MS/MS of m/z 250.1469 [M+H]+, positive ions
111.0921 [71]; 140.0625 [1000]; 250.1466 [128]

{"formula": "C12H16FN5", "groups": "imidazole; pyrimidine; aryl fluoride", "smiles": "c1cn(CCNc2ncc(F)cn2)c(C(C)C)n1", "instrument": "Bruker timsTOF Pro 2", "collision_energy": "20 eV"}
